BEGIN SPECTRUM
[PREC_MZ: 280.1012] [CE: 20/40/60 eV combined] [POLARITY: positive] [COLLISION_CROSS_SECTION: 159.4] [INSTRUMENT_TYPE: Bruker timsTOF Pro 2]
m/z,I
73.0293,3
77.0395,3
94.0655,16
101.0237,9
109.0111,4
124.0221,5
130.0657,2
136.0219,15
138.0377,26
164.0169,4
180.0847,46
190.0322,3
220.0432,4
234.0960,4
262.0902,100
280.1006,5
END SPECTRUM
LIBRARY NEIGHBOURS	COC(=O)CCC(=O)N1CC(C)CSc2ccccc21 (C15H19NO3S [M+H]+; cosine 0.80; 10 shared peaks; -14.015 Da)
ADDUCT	[M+H]+
NEUTRAL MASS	279.0929
FORMULA	C14H17NO3S
GROUPS	carboxylic acid; amide; thioether; benzene ring
SMILES	CC1CCN(C(=O)CCC(=O)O)c2ccccc2S1
